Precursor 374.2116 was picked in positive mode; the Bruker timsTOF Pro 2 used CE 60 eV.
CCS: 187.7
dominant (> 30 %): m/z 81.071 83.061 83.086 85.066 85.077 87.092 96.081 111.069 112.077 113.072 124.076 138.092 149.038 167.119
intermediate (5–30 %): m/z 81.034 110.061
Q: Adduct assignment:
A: [M+H]+
Q: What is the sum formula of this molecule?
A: C17H31N3O4S
Q: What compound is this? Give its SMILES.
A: COC(C(=O)N1CCN(S(=O)(=O)N(C)C2CCCCC2)CC1)C1CC1
